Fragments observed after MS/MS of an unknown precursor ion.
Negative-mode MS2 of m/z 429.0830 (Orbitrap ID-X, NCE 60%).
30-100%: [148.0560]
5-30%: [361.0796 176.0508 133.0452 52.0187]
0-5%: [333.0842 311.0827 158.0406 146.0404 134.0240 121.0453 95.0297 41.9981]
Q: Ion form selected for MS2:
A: [M+Cl]-
Q: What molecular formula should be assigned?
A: C19H17F3N2O4
Q: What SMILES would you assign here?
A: COC(=O)N1CCc2ccc(F)cc2C1C(=O)Nc1cccc(OC(F)F)c1
